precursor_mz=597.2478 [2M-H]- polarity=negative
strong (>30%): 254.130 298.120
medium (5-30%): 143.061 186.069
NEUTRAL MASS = 299.1270
FORMULA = C16H17N3O3
FRAGMENTS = 298.120 C16H16N3O3-, 254.130 C15H16N3O-, 186.069 C10H8N3O-, 143.061 C9H7N2-
SMILES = O=C(O)C1CCCN(C(=O)c2cncn2-c2ccccc2)C1
NAME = 1-(1-phenyl-1H-imidazole-5-carbonyl)piperidine-3-carboxylic acid
INSTRUMENT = Bruker timsTOF Pro 2
COLLISION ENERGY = 40 eV
CCS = 233.5
